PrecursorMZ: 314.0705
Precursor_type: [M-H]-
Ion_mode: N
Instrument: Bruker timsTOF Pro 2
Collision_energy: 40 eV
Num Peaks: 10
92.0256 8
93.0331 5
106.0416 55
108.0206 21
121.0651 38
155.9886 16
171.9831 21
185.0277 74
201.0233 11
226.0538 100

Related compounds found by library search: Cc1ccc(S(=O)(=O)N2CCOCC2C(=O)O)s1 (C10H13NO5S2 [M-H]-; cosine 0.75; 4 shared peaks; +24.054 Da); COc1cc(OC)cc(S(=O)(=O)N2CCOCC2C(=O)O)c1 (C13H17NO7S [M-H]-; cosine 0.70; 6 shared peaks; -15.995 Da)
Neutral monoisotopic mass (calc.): 315.0777
So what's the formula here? C13H17NO6S
Fragment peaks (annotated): 226.0538 C10H12NO3S-; 185.0277 C8H9O3S-; 106.0416 C7H6O-
Proposed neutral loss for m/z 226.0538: C3H4O3
Structure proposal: CCOc1ccc(S(=O)(=O)N2CCOCC2C(=O)O)cc1
